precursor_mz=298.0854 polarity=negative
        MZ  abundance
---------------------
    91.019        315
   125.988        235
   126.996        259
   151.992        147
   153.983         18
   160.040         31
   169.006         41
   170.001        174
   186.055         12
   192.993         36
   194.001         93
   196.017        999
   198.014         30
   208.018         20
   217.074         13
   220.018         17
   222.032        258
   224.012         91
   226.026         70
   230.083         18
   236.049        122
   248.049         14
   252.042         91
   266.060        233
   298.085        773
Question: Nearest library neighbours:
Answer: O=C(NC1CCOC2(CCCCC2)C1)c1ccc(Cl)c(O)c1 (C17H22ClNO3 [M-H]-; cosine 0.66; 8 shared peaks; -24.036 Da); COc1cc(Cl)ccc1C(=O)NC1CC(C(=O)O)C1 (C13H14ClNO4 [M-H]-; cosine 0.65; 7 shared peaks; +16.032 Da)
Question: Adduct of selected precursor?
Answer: [M-H]-
Question: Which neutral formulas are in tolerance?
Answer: C14H18ClNO4 (+0.8 ppm), C11H15FN5O2P (-6.9 ppm), C15H13N3O4 (+6.9 ppm); 42 CHNOPSFCl formulas within 10 ppm
Question: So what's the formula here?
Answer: C14H18ClNO4
Question: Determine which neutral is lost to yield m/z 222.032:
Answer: C3H8O2
Question: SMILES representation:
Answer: COCC(NC(=O)c1ccc(Cl)c(O)c1)C1CCCO1
Question: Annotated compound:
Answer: 4-chloro-3-hydroxy-N-[2-methoxy-1-(oxolan-2-yl)ethyl]benzamide
Question: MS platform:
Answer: Bruker timsTOF Pro 2
Question: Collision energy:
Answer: 40 eV
Question: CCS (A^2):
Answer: 176.0
